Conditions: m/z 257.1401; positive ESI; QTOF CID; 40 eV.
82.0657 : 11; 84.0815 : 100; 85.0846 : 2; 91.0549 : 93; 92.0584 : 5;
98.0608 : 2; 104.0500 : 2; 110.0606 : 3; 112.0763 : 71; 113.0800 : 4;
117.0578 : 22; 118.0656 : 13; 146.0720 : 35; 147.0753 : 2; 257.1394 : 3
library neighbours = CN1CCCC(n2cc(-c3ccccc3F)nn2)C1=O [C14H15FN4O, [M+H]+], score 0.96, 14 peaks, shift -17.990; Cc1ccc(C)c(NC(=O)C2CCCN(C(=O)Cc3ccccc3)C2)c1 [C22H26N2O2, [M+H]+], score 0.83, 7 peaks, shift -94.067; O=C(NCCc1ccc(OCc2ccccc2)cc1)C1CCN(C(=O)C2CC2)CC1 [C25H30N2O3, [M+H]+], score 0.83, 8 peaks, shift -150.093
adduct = [M+H]+
neutral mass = 256.1324
formula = C14H16N4O
precursor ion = C14H17N4O+
fragments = 146.0720 C8H8N3+; 112.0763 C6H10NO+; 110.0606 C6H8NO+; 84.0815 C5H10N+; 82.0657 C5H8N+
groups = lactam; benzene ring
smiles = CN1CCCC(n2cc(-c3ccccc3)nn2)C1=O
